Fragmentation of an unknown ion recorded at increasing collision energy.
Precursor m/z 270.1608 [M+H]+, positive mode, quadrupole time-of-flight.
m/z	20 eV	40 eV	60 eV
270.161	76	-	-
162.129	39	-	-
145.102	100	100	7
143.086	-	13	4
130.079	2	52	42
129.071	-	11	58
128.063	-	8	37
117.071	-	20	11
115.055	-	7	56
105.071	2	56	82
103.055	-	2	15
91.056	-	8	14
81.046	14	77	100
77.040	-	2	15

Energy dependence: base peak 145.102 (C11H13+) at low CE -> 81.046 (C4H5N2+) at high CE.
- Which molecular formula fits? C16H19N3O
- SMILES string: Cc1cccc(CC2CN(C(=O)Cc3ccn[nH]3)C2)c1
